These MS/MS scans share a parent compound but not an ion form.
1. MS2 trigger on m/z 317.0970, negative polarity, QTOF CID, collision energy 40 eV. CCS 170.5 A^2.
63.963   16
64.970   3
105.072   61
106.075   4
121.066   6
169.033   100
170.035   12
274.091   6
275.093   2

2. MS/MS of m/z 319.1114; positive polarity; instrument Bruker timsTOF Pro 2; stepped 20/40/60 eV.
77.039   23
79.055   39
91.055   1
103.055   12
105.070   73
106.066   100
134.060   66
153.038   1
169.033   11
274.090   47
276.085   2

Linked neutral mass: 318.1043 from 317.0970 as [M-H]-, 318.1041 from 319.1114 as [M+H]+
{"formula": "C16H18N2O3S", "fragments": "from the [M-H]- precursor, 274.091 C15H16NO2S-; 169.033 C8H9O2S-; 121.066 C8H9O-; 105.072 C8H9-; 63.963 O2S-", "smiles": "Cc1ccc(C)c(S(=O)(=O)NC(C(N)=O)c2ccccc2)c1"}
